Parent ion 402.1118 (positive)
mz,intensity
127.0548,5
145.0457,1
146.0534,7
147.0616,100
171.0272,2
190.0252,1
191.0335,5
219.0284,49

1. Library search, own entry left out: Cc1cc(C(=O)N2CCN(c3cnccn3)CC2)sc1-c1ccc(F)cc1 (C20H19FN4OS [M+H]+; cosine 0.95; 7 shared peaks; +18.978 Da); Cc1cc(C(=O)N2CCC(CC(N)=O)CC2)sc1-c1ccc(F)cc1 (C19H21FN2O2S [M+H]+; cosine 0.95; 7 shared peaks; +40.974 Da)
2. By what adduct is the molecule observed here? [M+H]+
3. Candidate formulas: C20H20FN3OS2 (+3.3 ppm), C13H21F2N3O7S (-5.7 ppm), C11H22Cl2FN9S (-8.7 ppm); 175 CHNOPSFCl formulas within 10 ppm
4. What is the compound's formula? C20H20FN3OS2
5. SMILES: Cc1cnc(N2CCN(C(=O)c3cc(C)c(-c4ccc(F)cc4)s3)CC2)s1
6. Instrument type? Bruker timsTOF Pro 2
7. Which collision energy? 60 eV
8. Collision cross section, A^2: 195.8
